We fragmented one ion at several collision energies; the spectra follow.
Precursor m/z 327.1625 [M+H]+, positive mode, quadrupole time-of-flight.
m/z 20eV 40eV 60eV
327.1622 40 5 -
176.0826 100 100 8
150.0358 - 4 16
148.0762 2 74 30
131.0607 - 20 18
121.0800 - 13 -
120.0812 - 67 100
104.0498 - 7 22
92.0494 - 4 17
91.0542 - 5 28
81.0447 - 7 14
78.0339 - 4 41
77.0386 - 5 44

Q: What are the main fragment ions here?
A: 176.0826 C9H10N3O+, 150.0358 C8H5FNO+, 131.0607 C8H7N2+, 104.0498 C7H6N+, 91.0542 C7H7+, 81.0447 C4H5N2+, 77.0386 C6H5+
Q: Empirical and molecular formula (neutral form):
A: C18H19FN4O
Q: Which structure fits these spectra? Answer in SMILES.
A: O=C(c1ccc(N2CCCC2)nn1)N1CCCc2ccc(F)cc21
